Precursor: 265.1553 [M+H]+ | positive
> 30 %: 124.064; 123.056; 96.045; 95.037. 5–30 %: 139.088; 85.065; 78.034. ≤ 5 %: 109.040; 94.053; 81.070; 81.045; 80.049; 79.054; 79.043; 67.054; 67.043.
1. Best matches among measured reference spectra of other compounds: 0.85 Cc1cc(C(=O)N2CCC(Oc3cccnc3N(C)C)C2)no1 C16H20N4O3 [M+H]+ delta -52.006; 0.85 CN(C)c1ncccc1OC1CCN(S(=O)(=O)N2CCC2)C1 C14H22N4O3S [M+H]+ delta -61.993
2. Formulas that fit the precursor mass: C14H20N2O3 (+2.4 ppm), C13H25ClO3 (-4.5 ppm), C9H21ClN6O (+5.6 ppm), C12H17FN6 (-7.0 ppm), C7H17FN8O2 (+8.2 ppm); 12 CHNOPSFCl formulas within 10 ppm
3. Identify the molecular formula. C14H20N2O3
4. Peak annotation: 139.088 C7H11N2O+; 124.064 C6H8N2O+; 123.056 C6H7N2O+; 96.045 C5H6NO+; 95.037 C5H5NO+
5. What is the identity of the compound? N-(3-methoxypyridin-2-yl)-N-methyl-2-(oxan-2-yl)acetamide
6. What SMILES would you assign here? COc1cccnc1N(C)C(=O)CC1CCCCO1
7. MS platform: Bruker timsTOF Pro 2
8. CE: 60 eV
9. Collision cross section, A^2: 158.7
